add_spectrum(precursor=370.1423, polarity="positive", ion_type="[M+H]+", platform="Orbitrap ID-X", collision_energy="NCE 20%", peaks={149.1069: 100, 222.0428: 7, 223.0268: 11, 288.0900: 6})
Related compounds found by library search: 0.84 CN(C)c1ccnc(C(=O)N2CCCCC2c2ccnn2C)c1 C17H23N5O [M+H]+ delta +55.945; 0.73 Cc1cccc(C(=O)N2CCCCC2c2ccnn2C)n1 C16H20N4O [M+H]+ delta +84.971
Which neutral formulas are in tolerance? C13H21F2N3O7 (+0.7 ppm), C15H25ClFNO6 (-1.1 ppm), C11H23F4N3O4S (+1.3 ppm), C19H20ClN5O (-1.7 ppm), C14H17F2N7O3 (-2.9 ppm); 43 CHNOPSFCl formulas within 5 ppm
Candidate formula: C19H20ClN5O
Precursor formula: C19H21ClN5O+
Substructure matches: amide, benzene ring, piperidine, imidazole, pyrazole, aryl chloride
Assigned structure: C1CCCN(C(=O)c2cn(-c3cccc(Cl)c3)cn2)C1c1cnn(C)c1
